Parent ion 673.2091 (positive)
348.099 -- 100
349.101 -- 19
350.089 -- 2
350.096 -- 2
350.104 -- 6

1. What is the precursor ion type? [2M+Na]+
2. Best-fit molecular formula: C14H19N3O4S
3. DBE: 7
4. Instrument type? Bruker timsTOF Pro 2
5. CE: 40 eV
6. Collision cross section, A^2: 238.3
